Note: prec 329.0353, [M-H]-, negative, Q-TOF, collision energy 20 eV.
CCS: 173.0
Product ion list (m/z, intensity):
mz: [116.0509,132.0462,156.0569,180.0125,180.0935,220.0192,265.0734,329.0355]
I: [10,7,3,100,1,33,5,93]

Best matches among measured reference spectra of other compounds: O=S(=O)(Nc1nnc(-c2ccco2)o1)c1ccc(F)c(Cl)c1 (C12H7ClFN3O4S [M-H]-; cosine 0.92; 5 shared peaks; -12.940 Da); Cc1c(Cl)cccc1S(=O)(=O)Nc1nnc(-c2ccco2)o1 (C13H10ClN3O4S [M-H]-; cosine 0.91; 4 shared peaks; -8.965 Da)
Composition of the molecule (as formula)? C14H10N4O4S
Product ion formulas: 220.0192 C9H6N3O2S-, 180.0125 C8H6NO2S-, 116.0509 C8H6N-
Any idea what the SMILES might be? Cc1cc(C#N)ccc1S(=O)(=O)Nc1nnc(-c2ccco2)o1
